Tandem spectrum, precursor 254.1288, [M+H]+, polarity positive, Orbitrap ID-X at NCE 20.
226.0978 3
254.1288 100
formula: C15H15N3O
class: Organoheterocyclic compounds > Quinolines and derivatives > Benzoquinolines
groups: aniline nitrogen; benzene ring; pyridine
smiles: CCOc1ccc2nc3cc(N)ccc3c(N)c2c1
name: Ethacridine
